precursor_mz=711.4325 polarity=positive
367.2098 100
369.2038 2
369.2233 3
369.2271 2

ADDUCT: [2M+Na]+
FORMULA: C19H28N4O2
RDBE: 8
INSTRUMENT: Bruker timsTOF Pro 2
COLLISION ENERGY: 40 eV
CCS: 273.5
